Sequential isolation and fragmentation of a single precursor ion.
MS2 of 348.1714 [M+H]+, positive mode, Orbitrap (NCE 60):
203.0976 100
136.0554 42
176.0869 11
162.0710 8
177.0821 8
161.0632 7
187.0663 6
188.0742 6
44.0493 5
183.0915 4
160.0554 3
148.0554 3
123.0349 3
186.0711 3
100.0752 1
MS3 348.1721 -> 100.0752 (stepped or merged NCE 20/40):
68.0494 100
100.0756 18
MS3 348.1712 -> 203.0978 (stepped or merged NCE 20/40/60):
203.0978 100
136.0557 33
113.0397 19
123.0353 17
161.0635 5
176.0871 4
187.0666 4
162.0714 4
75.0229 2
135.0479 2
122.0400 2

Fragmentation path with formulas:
C18H23FN3O3+ -(C13H13FN2O2)-> C5H10NO+
C18H23FN3O3+ -(C6H11NO3)-> C12H12FN2+
Question: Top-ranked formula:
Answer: C18H22FN3O3
Question: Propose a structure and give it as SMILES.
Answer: c1(C(C)NC(=O)C2(O)CCOCC2)cnn(-c2ccc(F)cc2)c1C
